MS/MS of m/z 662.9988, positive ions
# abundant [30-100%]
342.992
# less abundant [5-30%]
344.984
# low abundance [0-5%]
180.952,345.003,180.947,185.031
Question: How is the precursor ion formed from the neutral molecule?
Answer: [2M+Na]+
Question: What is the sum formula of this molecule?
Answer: C12H8N4O3S2
Question: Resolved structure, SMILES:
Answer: c1nnc(SCc2nc(-c3ccc4c(c3)OCO4)no2)s1
Question: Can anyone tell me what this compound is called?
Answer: 3-(1,3-dioxaindan-5-yl)-5-[(1,3,4-thiadiazol-2-ylsulfanyl)methyl]-1,2,4-oxadiazole
Question: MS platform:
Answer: Bruker timsTOF Pro 2
Question: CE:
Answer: 20/40/60 eV combined
Question: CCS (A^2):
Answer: 222.6
